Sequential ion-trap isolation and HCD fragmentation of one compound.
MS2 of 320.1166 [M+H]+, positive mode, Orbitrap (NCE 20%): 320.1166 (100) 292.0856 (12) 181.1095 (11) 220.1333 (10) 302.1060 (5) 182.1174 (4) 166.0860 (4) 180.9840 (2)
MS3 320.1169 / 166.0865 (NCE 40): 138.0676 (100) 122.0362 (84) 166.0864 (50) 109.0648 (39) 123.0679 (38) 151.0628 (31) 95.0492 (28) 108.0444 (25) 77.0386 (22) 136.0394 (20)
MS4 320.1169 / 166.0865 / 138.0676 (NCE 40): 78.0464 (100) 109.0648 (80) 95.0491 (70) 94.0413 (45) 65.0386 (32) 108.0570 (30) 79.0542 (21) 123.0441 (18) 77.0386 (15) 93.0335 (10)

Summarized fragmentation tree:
C13H22NO6S+, minus C4H10O4S gives C9H12NO2+, minus CH2N gives C8H10O2+
Question: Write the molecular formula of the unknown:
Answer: C13H21NO6S
Question: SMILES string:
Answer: CCN(CC(O)CS(=O)(=O)O)c1cc(OC)cc(OC)c1
Question: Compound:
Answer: DAOS
